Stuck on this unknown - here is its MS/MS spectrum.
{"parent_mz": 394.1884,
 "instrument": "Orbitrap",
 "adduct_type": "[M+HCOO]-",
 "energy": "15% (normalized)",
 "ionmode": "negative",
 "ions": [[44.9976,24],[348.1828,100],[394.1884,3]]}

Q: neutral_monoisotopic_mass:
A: 349.1903
Q: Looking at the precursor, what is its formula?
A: C21H24N5O3-
Q: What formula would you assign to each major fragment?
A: 348.1828 C20H22N5O-
Q: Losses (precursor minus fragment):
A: CH2O2 (formic acid from the adduct) to 348.1828
Q: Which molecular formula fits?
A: C20H23N5O
Q: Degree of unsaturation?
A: 12
Q: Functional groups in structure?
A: amide; benzene ring
Q: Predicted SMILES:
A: CCC(C(=O)NCCNc1ccc(-n2cccc2)nn1)c1ccccc1
